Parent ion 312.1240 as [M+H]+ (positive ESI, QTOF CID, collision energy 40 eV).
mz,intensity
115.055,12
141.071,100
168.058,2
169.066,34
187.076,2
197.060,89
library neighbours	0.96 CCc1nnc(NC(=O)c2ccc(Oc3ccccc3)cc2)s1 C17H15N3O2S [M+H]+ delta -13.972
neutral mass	311.1158
formula	C18H17NO4
fragments	197.060 C13H9O2+; 169.066 C12H9O+; 141.071 C11H9+
name	1-(3-phenoxybenzoyl)pyrrolidine-3-carboxylic acid
smiles	O=C(O)C1CCN(C(=O)c2cccc(Oc3ccccc3)c2)C1
